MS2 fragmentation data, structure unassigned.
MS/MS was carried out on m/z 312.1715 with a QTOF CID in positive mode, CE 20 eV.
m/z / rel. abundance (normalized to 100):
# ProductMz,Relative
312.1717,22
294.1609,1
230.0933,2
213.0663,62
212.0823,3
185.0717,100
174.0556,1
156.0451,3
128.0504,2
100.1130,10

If [M+H]+ is correct, the neutral compound is 312.1715 - 1.0073 = 311.1642 Da.
Searched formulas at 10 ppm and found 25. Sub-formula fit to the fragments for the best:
C18H21N3O2 +2.7 ppm, 100%
C8H19F2N9O2 +4.0 ppm, 100%
C10H25N5O4S +4.8 ppm, 97%
Result: C18H21N3O2 (+2.7 ppm, RDBE 10). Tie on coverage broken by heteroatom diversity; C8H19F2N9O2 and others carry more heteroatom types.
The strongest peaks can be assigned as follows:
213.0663 C12H9N2O2+, loss of C6H13N
212.0823 C12H10N3O+, loss of C6H12O
185.0717 C11H9N2O+, loss of C7H13NO
100.1130 C6H14N+, loss of C12H8N2O2
Annotated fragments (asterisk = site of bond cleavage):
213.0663 *C(=O)CNC(=O)c1ccc2ccccc2n1
185.0717 *CNC(=O)c1ccc2ccccc2n1
100.1130 *NC1CCCCC1
The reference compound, O=C(CNC(=O)c1ccc2ccccc2n1)NC1CCCCC1, has the formula C18H21N3O2.
